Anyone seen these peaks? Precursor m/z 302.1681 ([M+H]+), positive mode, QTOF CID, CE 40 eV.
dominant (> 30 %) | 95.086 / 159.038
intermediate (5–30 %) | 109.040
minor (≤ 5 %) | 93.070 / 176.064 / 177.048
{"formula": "C14H21F2N3O2", "smiles": "C1CCCCC1(COC)NC(=O)c1cc(C)n(C(F)F)n1"}
